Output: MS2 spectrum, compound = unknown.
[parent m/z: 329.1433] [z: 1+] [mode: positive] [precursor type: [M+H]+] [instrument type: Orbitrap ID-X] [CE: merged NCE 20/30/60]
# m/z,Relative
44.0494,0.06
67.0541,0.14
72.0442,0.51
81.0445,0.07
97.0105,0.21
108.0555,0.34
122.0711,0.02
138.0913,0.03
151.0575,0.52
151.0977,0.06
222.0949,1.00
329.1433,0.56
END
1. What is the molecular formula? C17H20N4OS
2. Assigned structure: O=C(NCCn1ccn2nccc12)C1(c2cccs2)CCCC1
